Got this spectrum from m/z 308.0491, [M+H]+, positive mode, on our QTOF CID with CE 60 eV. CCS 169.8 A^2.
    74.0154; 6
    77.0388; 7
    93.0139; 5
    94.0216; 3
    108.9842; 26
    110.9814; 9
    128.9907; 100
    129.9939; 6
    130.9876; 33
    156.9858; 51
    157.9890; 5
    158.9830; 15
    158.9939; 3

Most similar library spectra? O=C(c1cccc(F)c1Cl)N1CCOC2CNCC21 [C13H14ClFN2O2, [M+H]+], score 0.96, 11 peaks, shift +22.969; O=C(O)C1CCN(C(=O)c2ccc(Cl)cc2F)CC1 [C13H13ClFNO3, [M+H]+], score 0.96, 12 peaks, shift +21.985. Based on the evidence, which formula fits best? C15H11ClFNO3. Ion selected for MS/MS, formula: C15H12ClFNO3+. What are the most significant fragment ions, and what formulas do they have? 156.9858 C7H3ClFO+; 128.9907 C6H3ClF+; 108.9842 C6H2Cl+; 77.0388 C6H5+; 74.0154 C6H2+. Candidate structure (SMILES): c1(Cl)ccc(F)c(C(=O)Nc2ccc(C(=O)OC)cc2)c1.
